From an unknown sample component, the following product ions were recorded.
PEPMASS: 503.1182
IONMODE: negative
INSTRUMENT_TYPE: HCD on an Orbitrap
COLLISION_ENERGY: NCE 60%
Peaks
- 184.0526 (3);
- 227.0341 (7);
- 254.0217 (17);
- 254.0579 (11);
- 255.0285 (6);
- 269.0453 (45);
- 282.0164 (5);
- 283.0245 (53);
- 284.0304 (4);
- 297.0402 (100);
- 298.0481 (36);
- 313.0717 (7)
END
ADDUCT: [M-H]-
FORMULA: C24H24O12
NAME: Comanthosid A
SMILES: COC(=O)C1OC(Oc2cc3oc(-c4ccc(OC)cc4)cc(=O)c3c(O)c2OC)C(O)C(O)C1O
